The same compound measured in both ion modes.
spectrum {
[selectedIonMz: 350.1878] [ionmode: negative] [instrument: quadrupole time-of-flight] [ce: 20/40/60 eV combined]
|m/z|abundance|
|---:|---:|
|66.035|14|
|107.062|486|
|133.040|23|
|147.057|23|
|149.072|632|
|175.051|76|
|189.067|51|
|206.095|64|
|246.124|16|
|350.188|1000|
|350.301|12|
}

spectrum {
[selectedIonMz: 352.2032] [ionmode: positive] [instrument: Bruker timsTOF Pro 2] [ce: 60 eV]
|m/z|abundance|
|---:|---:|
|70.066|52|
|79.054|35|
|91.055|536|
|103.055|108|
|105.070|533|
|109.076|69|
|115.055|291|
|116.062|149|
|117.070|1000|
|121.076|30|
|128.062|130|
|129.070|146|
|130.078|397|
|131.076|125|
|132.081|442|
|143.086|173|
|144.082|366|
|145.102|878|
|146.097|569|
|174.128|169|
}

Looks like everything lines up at 351.1951 from 350.1878 as [M-H]-, 351.1959 from 352.2032 as [M+H]+ neutral.
- What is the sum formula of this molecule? C21H25N3O2
- What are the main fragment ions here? from the [M+H]+ precursor, 146.097 C10H12N+; 145.102 C11H13+; 117.070 C9H9+; 105.070 C8H9+; 91.055 C7H7+
- Structure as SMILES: CCC1Cc2ccccc2CN1CC(=O)Nc1cccc(NC(C)=O)c1
